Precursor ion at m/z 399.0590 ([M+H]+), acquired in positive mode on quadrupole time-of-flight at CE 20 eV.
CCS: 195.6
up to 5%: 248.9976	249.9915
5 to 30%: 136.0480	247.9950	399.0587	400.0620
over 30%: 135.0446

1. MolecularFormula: C18H14N4O3S2
2. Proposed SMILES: O=C(CSc1nnc2sc3ccccc3n12)NCc1ccc2c(c1)OCO2
